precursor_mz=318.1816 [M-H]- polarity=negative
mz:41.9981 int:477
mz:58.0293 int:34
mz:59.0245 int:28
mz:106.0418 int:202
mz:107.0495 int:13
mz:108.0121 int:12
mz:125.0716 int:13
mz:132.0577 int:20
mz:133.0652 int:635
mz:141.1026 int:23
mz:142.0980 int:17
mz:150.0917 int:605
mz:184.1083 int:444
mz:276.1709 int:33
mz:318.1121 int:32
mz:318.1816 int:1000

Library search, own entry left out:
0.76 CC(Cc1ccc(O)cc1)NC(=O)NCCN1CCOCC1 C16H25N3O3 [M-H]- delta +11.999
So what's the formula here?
C17H25N3O3
State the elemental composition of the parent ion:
C17H24N3O3-
Proposed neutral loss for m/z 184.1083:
C9H10O
What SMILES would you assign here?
CC(=O)N1CCC(NC(=O)NC(C)Cc2ccc(O)cc2)CC1
MS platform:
Orbitrap ID-X
Collision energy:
merged NCE 20/30/60
